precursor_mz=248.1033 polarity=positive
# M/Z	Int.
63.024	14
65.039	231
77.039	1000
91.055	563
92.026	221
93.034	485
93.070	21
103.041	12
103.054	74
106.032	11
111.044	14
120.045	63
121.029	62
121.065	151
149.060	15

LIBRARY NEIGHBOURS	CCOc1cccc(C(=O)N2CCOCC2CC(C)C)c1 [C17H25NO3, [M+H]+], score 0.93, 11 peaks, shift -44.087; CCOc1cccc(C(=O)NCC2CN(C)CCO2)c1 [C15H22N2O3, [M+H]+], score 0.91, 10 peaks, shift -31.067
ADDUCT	[M+H]+
NEUTRAL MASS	247.0957
FORMULA	C12H13N3O3
FRAGMENTS	121.065 C8H9O+; 93.034 C6H5O+; 91.055 C7H7+; 77.039 C6H5+; 65.039 C5H5+
SMILES	CCOc1cccc(C(=O)Nc2nonc2C)c1
INSTRUMENT	Bruker timsTOF Pro 2
COLLISION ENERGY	60 eV
CCS	155.7
